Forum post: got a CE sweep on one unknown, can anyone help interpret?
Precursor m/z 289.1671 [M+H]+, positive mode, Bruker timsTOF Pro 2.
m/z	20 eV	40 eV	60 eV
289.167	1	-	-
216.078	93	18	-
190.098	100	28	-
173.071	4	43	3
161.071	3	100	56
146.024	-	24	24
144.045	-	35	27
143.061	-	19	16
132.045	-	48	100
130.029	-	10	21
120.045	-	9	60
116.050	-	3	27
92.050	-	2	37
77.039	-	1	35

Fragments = 216.078 C11H10N3O2+; 190.098 C10H12N3O+; 173.071 C10H9N2O+; 161.071 C9H9N2O+; 144.045 C9H6NO+; 143.061 C9H7N2+; 130.029 C8H4NO+; 77.039 C6H5+
Formula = C15H20N4O2
Smiles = Cn1c(CNC(=O)NC(C)(C)C)nc2ccccc2c1=O
